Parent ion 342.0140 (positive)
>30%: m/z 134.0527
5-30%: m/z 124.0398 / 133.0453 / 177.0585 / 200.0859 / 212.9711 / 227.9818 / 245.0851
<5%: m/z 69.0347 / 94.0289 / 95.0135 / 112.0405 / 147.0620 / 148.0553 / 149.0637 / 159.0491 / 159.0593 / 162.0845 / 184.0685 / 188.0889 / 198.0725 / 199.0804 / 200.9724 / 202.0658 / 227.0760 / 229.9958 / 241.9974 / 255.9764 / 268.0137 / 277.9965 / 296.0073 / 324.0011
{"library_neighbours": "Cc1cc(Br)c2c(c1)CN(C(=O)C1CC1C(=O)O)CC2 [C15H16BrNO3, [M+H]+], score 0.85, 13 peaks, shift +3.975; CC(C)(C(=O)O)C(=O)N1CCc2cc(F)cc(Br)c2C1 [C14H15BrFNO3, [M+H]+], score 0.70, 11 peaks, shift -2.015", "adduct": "[M+H]+", "formula": "C14H13BrFNO3", "smiles": "O=C(O)C1CC1C(=O)N1CCc2c(Br)cc(F)cc2C1", "instrument": "Bruker timsTOF Pro 2", "collision_energy": "40 eV", "ccs": "170.5"}
